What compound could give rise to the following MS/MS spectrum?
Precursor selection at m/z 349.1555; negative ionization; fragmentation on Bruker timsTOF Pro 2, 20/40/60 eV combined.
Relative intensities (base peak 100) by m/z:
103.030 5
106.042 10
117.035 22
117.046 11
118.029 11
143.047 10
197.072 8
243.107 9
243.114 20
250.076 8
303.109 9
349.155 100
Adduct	[M-H]-
Formula	C21H22N2O3
Smiles	CCOC1CC(C(=O)NC(c2cccnc2)c2cc3ccccc3o2)C1
